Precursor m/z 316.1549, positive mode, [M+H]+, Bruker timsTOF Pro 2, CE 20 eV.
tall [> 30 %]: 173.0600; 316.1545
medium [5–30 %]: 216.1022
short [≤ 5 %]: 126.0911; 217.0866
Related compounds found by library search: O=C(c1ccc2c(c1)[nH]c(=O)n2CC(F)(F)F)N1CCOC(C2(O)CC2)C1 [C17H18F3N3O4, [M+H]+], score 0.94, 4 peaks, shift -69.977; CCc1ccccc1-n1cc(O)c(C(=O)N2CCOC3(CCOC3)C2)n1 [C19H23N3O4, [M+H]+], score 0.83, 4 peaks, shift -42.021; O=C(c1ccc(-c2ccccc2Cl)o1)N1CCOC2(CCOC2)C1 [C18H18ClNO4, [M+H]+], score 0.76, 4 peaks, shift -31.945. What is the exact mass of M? 315.1471. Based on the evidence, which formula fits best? C18H21NO4. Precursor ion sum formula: C18H22NO4+. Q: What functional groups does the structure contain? amide; benzene ring; morpholine; furan. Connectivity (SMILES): Cc1c(C(=O)N2CCOC3COCCC32)oc2c(C)cccc12.
